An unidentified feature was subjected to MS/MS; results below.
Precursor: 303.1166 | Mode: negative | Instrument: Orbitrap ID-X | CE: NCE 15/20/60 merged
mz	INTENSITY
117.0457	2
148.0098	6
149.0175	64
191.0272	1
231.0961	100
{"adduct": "[M-H]-", "neutral_mass": "304.1245", "precursor_ion": "C16H19N2O2S-", "fragments": "231.0961 C13H15N2S-; 149.0175 C7H5N2S-; 148.0098 C7H4N2S-", "formula": "C16H20N2O2S", "rdbe": "8", "groups": "carboxylic acid; thioether; benzene ring; imidazole", "smiles": "O=C(O)CCSc1nc2ccccc2n1C1CCCCC1"}
